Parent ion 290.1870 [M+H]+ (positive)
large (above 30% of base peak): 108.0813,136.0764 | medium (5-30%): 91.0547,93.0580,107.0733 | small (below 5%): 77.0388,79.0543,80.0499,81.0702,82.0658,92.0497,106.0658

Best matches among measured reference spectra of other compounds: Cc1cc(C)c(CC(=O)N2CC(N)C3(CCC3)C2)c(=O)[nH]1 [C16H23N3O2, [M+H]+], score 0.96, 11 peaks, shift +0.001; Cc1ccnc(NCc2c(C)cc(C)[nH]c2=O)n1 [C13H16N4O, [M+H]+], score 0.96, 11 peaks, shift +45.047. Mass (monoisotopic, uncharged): 289.1790. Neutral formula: C16H23N3O2. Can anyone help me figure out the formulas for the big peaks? 136.0764 C8H10NO+; 108.0813 C7H10N+; 107.0733 C7H9N+; 93.0580 C6H7N+; 92.0497 C6H6N+; 91.0547 C7H7+; 80.0499 C5H6N+; 77.0388 C6H5+. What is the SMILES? Cc1cc(C)c(CC(=O)NC2CC(N)C23CCC3)c(=O)[nH]1. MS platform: Bruker timsTOF Pro 2. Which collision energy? 60 eV. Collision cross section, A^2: 173.0.
